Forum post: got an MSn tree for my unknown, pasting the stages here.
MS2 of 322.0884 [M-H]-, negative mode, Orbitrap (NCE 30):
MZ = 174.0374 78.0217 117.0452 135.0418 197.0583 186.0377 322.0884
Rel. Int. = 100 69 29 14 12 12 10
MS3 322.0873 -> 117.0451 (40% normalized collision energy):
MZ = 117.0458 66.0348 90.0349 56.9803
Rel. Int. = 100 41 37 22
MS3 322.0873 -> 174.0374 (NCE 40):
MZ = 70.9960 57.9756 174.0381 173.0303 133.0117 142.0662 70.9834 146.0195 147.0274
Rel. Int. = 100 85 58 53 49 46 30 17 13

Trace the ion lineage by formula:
C15H12N7S- -(C5H4N6)-> C10H8NS-
formula	C15H13N7S
smiles	c1ccc(-c2csc(CCNc3ccc4nnnn4n3)n2)cc1
